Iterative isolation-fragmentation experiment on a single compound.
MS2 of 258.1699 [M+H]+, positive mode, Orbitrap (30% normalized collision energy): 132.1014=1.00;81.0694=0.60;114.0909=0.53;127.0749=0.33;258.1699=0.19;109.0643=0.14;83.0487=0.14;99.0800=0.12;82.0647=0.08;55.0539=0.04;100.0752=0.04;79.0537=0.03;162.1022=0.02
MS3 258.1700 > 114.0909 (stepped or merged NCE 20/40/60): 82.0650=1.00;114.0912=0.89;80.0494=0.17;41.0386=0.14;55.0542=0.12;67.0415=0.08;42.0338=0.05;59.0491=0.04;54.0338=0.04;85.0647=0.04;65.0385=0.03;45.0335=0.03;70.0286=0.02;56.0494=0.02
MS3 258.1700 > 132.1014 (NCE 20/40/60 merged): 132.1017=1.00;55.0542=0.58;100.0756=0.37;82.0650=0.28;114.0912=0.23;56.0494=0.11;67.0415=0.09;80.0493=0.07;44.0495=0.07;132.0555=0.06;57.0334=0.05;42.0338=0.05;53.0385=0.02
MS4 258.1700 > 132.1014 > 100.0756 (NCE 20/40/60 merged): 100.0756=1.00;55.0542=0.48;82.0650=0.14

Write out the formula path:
C13H24NO4+ -(C7H12O3)-> C6H12NO+
C13H24NO4+ -(C7H10O2)-> C6H14NO2+ -(CH4O)-> C5H10NO+
- Identify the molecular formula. C13H23NO4
- SMILES: COC1CC(CO)N(C(=O)C2CCCOCC2)C1
